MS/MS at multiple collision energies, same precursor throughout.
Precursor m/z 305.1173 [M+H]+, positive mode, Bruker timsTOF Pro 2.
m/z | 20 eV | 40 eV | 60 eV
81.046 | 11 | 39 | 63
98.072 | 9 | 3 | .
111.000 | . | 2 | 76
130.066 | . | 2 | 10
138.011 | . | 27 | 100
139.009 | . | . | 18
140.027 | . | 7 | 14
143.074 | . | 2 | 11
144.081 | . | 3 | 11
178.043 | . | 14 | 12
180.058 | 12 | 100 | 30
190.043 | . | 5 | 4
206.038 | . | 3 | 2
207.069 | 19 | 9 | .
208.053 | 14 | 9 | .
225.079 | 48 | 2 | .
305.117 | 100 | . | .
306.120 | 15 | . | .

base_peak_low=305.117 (C15H18ClN4O+); base_peak_high=138.011 (C7H5ClN+)
Empirical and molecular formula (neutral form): C15H17ClN4O. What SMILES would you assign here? c1ccc(N2CCC(C(=O)NCc3c[nH]cn3)C2)c(Cl)c1.
